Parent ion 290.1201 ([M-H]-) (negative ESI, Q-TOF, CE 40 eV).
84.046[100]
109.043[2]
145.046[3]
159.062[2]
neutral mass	291.1271
candidate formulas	C16H18FNO3 (+1.0 ppm), C11H19ClFN5O (+4.0 ppm), C19H17NO2 (+5.0 ppm), C14H15F2N5 (-7.5 ppm), C14H18ClN5 (+7.9 ppm); 22 CHNOPSFCl formulas within 10 ppm
formula	C16H18FNO3
fragments	84.046 C4H6NO-
groups	carboxylic acid, amide, benzene ring, aryl fluoride
smiles	C(=O)(O)C1CC1C(=O)NC1c2cccc(F)c2CCC1C
